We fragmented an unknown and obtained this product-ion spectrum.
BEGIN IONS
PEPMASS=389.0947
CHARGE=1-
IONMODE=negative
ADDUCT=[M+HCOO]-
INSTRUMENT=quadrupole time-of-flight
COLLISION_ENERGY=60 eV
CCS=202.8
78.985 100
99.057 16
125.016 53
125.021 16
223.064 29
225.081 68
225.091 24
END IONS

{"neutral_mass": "344.0961", "precursor_ion": "C16H22ClN2O5S-", "fragments": "223.064 C11H12ClN2O-, 125.016 C7H6Cl-, 99.057 C4H7N2O-, 78.985 CH3O2S-", "formula": "C15H21ClN2O3S", "rdbe": "6", "groups": "amide; sulfone; tertiary amine; benzene ring; aryl chloride", "smiles": "O=C(CN1CCS(=O)(=O)CC1)NCCCc1ccc(Cl)cc1"}
